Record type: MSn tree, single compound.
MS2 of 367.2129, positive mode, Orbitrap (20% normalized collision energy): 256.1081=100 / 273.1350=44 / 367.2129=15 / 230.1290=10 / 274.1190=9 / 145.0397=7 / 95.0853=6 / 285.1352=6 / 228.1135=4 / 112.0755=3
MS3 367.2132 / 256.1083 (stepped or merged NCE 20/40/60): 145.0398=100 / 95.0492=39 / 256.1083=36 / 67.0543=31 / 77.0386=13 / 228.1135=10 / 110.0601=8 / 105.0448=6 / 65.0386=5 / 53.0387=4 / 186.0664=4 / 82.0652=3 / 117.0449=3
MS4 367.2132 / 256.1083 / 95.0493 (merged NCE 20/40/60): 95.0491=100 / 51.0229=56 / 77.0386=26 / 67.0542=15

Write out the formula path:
C21H27N4O2+, minus C7H13N gives C14H14N3O2+, minus C8H7N3O gives C6H7O+
Precursor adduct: [M+H]+. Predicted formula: C21H26N4O2. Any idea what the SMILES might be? O=C(NCCC1=CCCC1)N1CCC(c2nc(-c3ccccc3)no2)CC1.
